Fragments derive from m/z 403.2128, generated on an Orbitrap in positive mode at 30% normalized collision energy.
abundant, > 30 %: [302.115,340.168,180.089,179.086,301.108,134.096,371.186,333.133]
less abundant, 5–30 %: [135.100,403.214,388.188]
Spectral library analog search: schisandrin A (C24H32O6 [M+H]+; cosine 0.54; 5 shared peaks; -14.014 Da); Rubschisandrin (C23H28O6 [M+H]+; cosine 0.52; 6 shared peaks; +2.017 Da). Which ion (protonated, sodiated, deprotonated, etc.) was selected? [M+H]+. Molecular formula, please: C23H30O6. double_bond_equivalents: 9. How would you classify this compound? Phenylpropanoids and polyketides > Tannins > Hydrolyzable tannins. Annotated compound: Schisanhenol. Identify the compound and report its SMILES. COc1cc2c(c(O)c1OC)-c1c(cc(OC)c(OC)c1OC)CC(C)C(C)C2.
